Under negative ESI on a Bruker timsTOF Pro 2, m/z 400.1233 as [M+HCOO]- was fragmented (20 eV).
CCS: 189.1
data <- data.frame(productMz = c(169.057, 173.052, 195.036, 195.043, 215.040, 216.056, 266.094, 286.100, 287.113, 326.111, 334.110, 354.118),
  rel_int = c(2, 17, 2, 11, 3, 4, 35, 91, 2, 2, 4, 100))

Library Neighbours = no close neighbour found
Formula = C15H16F3N5O2
Fragments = 354.118 C15H15F3N5O2-; 334.110 C15H14F2N5O2-
Smiles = O=C(Nc1ccccc1NCC(F)(F)F)c1cn(C2CCOC2)nn1
Name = 1-(oxolan-3-yl)-N-{2-[(2,2,2-trifluoroethyl)amino]phenyl}-1H-1,2,3-triazole-4-carboxamide
